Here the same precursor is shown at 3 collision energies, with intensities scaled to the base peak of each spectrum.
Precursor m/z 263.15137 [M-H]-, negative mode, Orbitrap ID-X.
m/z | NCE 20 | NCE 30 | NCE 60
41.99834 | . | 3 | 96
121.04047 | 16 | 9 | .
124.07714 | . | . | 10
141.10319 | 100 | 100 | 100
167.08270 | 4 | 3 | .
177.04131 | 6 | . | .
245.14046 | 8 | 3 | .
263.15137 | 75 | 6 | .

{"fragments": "141.10319 C7H13N2O-; 121.04047 C6H5N2O-; 41.99834 CNO-", "formula": "C13H20N4O2", "smiles": "Cn1cc(CC(=O)NC2(C(N)=O)CCCCC2)cn1"}
